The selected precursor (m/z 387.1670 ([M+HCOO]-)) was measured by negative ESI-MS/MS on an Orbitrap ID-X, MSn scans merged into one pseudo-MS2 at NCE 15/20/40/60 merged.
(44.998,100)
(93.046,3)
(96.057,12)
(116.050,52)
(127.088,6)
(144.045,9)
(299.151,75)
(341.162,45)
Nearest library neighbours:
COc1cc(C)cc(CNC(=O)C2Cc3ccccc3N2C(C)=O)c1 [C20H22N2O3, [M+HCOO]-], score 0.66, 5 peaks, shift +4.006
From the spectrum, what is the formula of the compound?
C18H22N4O3
Note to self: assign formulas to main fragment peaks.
341.162 C18H21N4O3-; 299.151 C16H19N4O2-; 144.045 C9H6NO-; 116.050 C8H6N-; 96.057 C4H6N3-
Identified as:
(2S)-1-acetyl-N-{[1-(2-methoxyethyl)-1H-pyrazol-4-yl]methyl}-2,3-dihydro-1H-indole-2-carboxamide
Connectivity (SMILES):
c1cccc2c1CC(C(=O)NCc1cnn(CCOC)c1)N2C(C)=O
